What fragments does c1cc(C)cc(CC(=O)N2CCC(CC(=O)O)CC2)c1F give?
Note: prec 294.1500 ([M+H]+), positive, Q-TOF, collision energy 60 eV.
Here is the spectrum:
77.039:30[C6H5+] 79.055:6[C6H7+] 80.050:5[C5H6N+] 81.071:4[C6H9+] 82.066:40[C5H8N+] 83.050:4[C5H7O+] 85.065:3[C5H9O+] 97.045:7[C6H6F+] 102.047:3[C8H6+] 103.055:31[C8H7+] 121.045:3[C8H6F+] 123.061:100[C8H8F+]
